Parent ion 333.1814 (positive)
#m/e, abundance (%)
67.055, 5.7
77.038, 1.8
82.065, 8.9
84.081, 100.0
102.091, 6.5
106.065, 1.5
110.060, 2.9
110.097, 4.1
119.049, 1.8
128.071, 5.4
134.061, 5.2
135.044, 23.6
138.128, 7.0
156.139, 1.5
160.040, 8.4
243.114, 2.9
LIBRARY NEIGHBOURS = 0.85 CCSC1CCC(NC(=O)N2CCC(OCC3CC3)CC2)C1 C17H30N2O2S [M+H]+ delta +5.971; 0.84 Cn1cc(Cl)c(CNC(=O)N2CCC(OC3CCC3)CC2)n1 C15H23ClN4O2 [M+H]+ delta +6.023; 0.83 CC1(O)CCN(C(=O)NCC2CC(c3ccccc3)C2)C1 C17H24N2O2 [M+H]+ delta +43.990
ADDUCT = [M+H]+
CANDIDATE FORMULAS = C18H24N2O4 (+1.6 ppm), C19H20N6 (-2.5 ppm), C13H24F4N2O3 (+5.5 ppm), C18H25ClN4 (-8.0 ppm); 34 CHNOPSFCl formulas within 10 ppm
FORMULA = C18H24N2O4
DIAGNOSTIC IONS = 84.081 = tetrahydropyridinium (piperidine type)
SMILES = O=C(O)c1cccc(CNC(=O)N2CCC(OC3CCC3)CC2)c1
INSTRUMENT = Bruker timsTOF Pro 2
COLLISION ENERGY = 40 eV
CCS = 185.2
